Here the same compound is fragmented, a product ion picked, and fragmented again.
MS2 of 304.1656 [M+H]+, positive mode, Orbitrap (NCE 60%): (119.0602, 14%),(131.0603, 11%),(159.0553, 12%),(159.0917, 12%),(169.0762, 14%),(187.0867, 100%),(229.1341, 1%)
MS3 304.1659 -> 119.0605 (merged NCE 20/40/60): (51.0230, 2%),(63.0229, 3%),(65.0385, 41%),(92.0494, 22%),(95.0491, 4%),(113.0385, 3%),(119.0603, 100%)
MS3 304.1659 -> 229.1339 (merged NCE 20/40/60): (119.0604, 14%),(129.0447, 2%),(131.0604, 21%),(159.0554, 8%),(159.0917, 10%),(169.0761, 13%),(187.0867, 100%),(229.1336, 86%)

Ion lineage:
C16H22N3O3+ -(C9H15NO3)-> C7H7N2+
C16H22N3O3+ -(C2H5NO2)-> C14H17N2O+
formula	C16H21N3O3
class	Benzodiazines
name	Bamaquimast
smiles	CCCn1c(=O)c(CCCOC(=O)NC)nc2ccccc21
